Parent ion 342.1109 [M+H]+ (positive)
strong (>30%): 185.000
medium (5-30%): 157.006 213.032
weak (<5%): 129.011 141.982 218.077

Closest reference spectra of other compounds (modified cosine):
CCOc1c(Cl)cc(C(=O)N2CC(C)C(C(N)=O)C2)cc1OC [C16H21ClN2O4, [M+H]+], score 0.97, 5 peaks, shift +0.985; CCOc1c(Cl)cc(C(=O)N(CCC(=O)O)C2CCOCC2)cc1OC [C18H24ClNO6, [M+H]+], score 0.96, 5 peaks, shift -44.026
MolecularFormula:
C16H20ClNO5
Determine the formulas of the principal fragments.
213.032 C10H10ClO3+; 185.000 C8H6ClO3+; 157.006 C7H6ClO2+
Any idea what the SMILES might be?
CCOc1c(Cl)cc(C(=O)N2CCCCC2C(=O)O)cc1OC
MS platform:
Bruker timsTOF Pro 2
CE:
40 eV
Collision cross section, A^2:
180.0
